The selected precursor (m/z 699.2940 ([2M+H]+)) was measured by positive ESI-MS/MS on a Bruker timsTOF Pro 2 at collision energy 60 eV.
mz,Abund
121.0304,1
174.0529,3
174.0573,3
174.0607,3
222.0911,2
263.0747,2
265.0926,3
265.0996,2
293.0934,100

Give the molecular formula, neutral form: C20H19N3O3
Assign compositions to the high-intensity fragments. 293.0934 C17H13N2O3+
Rings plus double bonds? 13
Molecular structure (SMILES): O=C1CCc2cc(C(=O)Nc3cccc(C(=O)NC4CC4)c3)ccc2N1
